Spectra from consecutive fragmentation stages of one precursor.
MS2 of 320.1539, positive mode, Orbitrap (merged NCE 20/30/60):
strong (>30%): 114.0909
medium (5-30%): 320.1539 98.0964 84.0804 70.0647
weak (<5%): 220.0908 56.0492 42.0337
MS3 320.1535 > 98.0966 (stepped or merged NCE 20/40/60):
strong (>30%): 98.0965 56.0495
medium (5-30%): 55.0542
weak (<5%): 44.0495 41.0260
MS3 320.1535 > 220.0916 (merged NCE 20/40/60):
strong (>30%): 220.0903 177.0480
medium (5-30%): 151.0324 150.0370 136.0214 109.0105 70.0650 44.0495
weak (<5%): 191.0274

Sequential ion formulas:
C15H22N5OS+ -(C9H10N4OS)-> C6H12N+
- So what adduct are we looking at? [M+H]+
- What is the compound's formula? C15H21N5OS
- Structure, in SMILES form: Cc1ccc(-c2nnc(SCCN3CCOCC3)n2N)cc1
